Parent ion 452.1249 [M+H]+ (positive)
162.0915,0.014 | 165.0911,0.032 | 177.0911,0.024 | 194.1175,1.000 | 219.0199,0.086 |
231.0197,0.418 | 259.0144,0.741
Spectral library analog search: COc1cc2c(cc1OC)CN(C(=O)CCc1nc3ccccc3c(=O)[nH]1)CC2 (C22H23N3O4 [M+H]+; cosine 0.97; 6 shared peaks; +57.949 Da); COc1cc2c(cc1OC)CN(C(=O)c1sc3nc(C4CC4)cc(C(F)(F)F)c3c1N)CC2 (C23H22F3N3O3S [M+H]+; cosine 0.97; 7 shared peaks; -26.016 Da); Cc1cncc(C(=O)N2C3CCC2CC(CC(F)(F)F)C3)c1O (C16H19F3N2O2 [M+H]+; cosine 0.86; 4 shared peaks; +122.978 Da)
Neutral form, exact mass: 451.1177
Neutral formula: C21H20F3N3O3S
Fragment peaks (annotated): 259.0144 C10H6F3N2OS+, 231.0197 C9H6F3N2S+, 219.0199 C8H6F3N2S+, 194.1175 C11H16NO2+, 165.0911 C10H13O2+
What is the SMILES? c12cc(OC)c(OC)cc1CCN(C(=O)CSc1nc(C)cc(C(F)(F)F)c1C#N)C2
Which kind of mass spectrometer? Orbitrap ID-X
Which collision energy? NCE 30%
